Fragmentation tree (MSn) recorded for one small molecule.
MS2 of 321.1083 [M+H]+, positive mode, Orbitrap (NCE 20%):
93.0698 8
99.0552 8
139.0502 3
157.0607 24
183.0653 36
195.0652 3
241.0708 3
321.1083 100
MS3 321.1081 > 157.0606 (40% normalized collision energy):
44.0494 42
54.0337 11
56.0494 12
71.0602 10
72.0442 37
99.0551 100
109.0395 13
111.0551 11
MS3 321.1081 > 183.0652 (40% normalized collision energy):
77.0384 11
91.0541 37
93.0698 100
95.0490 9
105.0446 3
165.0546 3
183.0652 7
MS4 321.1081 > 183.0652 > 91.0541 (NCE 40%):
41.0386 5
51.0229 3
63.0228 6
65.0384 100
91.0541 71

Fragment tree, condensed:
C15H17N2O6+ -(C9H8O3)-> C6H9N2O3+
C15H17N2O6+ -(C6H6N2O2)-> C9H11O4+ -(C2H4O4)-> C7H7+
formula	C15H16N2O6
smiles	Cc1cc(NC(=O)COC(=O)C2C3CC4OC(=O)C2C4C3)no1
